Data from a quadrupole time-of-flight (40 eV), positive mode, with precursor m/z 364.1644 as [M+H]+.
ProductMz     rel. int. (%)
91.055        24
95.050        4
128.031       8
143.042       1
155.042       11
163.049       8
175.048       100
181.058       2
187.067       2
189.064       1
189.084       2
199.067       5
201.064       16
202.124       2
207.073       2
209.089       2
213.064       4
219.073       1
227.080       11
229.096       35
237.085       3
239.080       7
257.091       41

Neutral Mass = 363.1558
Precursor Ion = C19H21F3N3O+
Fragments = 257.091 C12H12F3N2O+; 229.096 C11H12F3N2+; 175.048 C7H6F3N2+
Formula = C19H20F3N3O
Rdbe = 10
Groups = amide, benzene ring, pyridine, piperidine, trifluoromethyl
Smiles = O=C(NCc1ccccc1)C1CCN(c2ncccc2C(F)(F)F)CC1
